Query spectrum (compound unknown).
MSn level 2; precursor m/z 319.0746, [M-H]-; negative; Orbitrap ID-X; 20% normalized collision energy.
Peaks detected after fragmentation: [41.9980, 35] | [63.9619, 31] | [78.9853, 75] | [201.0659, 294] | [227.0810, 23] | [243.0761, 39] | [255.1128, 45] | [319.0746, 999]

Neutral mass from [M-H]-: 319.0746 + 1.0073 = 320.0819 Da.
Only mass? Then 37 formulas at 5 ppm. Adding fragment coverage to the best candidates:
C9H17N6O3PS -0.5 ppm, 92%
C11H20F3O3PS -1.3 ppm, 94%
C12H20ClF3O2S -1.8 ppm, 94%
C15H16N2O4S -3.8 ppm, 100%
C7H18ClFN6O3S -4.7 ppm, 100%
Tie-break: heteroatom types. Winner C15H16N2O4S (-3.8 ppm, RDBE 9); runner-up C7H18ClFN6O3S needs more element kinds.
Fragments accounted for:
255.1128 C15H15N2O2-, loss of sulfur dioxide (O2S)
201.0659 C11H9N2O2-, loss of C4H6O2S
78.9853 CH3O2S-, loss of C14H12N2O2
63.9619 O2S-, loss of C15H15N2O2
41.9980 CNO-, loss of C14H15NO3S; cyanate
For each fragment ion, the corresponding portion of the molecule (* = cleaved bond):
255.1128 *CCC(C*)NC(=O)c1ccnc2ccc(OC)cc12
201.0659 *NC(=O)c1ccnc2ccc(OC)cc12
The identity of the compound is COc1ccc2nccc(C(=O)NC3CCS(=O)(=O)C3)c2c1, formula C15H16N2O4S.
